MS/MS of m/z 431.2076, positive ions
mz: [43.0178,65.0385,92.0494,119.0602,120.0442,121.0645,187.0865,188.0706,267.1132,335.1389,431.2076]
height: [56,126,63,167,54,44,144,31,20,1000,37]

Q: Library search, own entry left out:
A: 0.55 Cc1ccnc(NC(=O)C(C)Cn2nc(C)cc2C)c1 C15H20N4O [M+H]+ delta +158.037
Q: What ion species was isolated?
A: [M+H]+
Q: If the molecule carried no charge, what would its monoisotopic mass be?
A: 430.2005
Q: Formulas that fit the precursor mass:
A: C23H28F2N4S (+0.1 ppm), C25H26N4O3 (-0.4 ppm), C19H40Cl2N2S2 (-1.6 ppm), C18H26N10OS (-2.0 ppm); 68 CHNOPSFCl formulas within 5 ppm
Q: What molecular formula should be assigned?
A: C25H26N4O3
Q: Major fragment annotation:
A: 335.1389 C20H19N2O3+, 187.0865 C11H11N2O+, 121.0645 C8H9O+, 120.0442 C7H6NO+, 92.0494 C6H6N+, 65.0385 C5H5+, 43.0178 C2H3O+
Q: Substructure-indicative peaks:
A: 121.0645 = methoxybenzyl
Q: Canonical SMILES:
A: c1(C)cc(C)n(Cc2nc(-c3ccc(NC(=O)Cc4ccc(OC)cc4)cc3)oc2C)n1
Q: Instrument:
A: Orbitrap ID-X, MSn scans merged into one pseudo-MS2
Q: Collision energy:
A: stepped or merged NCE 20/30/40/60
